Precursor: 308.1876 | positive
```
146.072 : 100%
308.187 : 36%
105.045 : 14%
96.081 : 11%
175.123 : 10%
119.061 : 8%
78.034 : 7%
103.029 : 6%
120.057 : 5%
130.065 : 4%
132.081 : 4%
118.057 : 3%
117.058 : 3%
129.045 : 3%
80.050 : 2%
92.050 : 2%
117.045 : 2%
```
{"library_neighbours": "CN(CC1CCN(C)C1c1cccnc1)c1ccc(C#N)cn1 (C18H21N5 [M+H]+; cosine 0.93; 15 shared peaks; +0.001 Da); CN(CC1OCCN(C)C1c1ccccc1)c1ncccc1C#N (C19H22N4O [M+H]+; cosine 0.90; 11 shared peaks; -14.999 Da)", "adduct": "[M+H]+", "formula": "C18H21N5", "smiles": "CN(CC1CCN(C)C1c1cccnc1)c1ncccc1C#N", "instrument": "Bruker timsTOF Pro 2", "collision_energy": "stepped 20/40/60 eV", "ccs": "171.0"}
